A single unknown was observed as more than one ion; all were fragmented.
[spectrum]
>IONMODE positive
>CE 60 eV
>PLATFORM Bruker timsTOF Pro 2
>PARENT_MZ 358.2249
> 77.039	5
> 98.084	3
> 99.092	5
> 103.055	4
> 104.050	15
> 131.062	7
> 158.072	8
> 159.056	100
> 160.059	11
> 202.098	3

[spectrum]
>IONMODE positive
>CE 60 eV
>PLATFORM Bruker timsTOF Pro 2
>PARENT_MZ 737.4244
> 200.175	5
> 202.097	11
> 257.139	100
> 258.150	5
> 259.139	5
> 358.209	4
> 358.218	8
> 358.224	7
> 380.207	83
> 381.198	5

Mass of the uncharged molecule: 357.2176 from 358.2249 as [M+H]+, 357.2176 from 737.4244 as [2M+Na]+.
Question: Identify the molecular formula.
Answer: C19H27N5O2
Question: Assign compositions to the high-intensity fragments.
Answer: from the [M+H]+ precursor, 159.056 C9H7N2O+; 158.072 C9H8N3+; 131.062 C8H7N2+; 99.092 C5H11N2+; 77.039 C6H5+
Question: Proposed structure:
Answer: CCN(CC)C(=O)CN1CCN(C(=O)c2n[nH]c3ccc(C)cc23)CC1
